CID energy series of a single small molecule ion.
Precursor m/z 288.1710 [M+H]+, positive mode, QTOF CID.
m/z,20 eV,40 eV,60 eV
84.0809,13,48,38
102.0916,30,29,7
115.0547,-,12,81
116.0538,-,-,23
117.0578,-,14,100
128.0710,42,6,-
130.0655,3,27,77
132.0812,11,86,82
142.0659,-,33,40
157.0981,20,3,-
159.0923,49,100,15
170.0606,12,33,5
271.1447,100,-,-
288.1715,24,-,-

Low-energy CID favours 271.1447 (C16H19N2O2+), whereas high-energy CID favours 117.0578 (C8H7N+).
Which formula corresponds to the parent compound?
C16H21N3O2
Structural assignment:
NC(Cc1c[nH]c2ccccc12)C(=O)N1CCCC(O)C1
